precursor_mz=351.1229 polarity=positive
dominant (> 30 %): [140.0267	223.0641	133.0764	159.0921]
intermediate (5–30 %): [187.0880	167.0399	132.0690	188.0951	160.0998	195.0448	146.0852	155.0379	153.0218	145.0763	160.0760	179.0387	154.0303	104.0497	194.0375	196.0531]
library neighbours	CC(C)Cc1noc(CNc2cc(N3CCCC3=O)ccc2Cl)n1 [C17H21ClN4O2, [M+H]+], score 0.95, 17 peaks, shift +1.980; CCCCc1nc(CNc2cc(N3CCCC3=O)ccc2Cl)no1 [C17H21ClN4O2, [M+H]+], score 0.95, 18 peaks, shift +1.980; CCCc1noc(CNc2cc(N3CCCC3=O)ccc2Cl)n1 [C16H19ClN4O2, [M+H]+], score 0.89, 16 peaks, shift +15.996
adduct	[M+H]+
neutral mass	350.1146
formula	C16H19ClN4O3
smiles	COC(C)c1noc(CNc2cc(N3CCCC3=O)ccc2Cl)n1
instrument	Bruker timsTOF Pro 2
collision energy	60 eV
ccs	172.4
